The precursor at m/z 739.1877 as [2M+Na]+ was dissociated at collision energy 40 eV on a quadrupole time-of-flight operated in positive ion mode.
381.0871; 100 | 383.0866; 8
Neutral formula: C18H18N2O4S
